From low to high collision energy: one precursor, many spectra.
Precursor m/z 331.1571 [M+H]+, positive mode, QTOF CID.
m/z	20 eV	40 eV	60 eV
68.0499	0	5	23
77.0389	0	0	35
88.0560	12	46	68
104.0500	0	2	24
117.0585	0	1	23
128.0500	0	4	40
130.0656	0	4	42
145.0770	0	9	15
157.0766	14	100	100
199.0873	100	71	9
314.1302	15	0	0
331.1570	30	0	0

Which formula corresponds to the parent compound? C17H19FN4O2. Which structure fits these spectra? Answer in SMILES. NC(=O)C1CC(F)CN1C(=O)CCc1cnn(-c2ccccc2)c1. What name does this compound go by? (2S,4R)-4-fluoro-1-[3-(1-phenyl-1H-pyrazol-4-yl)propanoyl]pyrrolidine-2-carboxamide.
